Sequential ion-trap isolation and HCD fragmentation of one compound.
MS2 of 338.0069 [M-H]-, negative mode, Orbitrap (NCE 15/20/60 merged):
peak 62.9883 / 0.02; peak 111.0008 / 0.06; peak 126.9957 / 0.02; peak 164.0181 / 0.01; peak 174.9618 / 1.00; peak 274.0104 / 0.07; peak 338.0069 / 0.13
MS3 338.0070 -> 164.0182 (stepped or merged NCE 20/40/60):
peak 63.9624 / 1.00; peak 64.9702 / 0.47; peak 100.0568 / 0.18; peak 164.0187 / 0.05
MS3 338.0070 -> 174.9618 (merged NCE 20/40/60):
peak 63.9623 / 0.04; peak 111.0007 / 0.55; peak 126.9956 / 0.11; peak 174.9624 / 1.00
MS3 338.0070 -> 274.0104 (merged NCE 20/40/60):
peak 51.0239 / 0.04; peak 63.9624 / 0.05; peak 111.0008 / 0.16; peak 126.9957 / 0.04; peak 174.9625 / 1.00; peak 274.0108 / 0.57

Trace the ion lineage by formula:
C12H11ClF2NO4S- -(C7H4ClFO2)-> C5H7FNO2S-
C12H11ClF2NO4S- -(CHFO2)-> C11H10ClFNO2S-
{"formula": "C12H12ClF2NO4S", "smiles": "O=C(O)C1CCN(S(=O)(=O)c2cccc(Cl)c2)CC1(F)F"}
